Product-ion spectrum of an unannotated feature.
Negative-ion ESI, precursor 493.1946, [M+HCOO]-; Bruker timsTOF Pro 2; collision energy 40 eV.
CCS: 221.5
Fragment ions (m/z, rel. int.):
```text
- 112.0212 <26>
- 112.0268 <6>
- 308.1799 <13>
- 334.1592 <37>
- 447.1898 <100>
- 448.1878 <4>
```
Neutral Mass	448.1967
Precursor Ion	C23H33N4O4S2-
Fragments	447.1898 C22H31N4O2S2-; 334.1592 C17H24N3O2S-; 308.1799 C16H26N3OS-; 112.0212 C5H6NS-
Neutral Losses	CH2O2 (formic acid from the adduct) to 447.1898
Formula	C22H32N4O2S2
Rdbe	9
Smiles	Cc1nc(CC(=O)NCC2(C)CC(NC(=O)Cc3csc(C)n3)CC(C)(C)C2)cs1
